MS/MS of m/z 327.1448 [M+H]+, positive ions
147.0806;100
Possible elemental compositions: C17H18N4O3 (-1.1 ppm), C12H18F4N4O2 (+2.9 ppm), C14H25ClF2N2S (-6.1 ppm), C9H19FN6O6 (+7.7 ppm), C11H20F2N4O5 (-8.1 ppm); 46 CHNOPSFCl formulas within 10 ppm. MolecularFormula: C17H18N4O3. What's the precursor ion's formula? C17H19N4O3+. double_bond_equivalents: 11. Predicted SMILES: CC(C)c1ccc(C(=O)NCCn2cc(C#N)c(=O)[nH]c2=O)cc1. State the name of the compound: N-[2-(5-cyano-2,4-dioxo-1,2,3,4-tetrahydropyrimidin-1-yl)ethyl]-4-(propan-2-yl)benzamide. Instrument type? Bruker timsTOF Pro 2. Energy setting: 20 eV. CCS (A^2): 189.3.
